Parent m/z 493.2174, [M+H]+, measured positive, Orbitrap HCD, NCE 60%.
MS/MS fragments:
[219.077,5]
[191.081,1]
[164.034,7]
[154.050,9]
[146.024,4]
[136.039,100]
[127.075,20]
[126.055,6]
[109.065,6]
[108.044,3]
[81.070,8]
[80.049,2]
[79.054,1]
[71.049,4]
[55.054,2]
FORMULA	C24H32N2O9
SMILES	CC=C(NC(=O)c1cccc(NC=O)c1O)C(=O)OC(C)C(OC(=O)C(C)CC)C(CC)C(=O)O
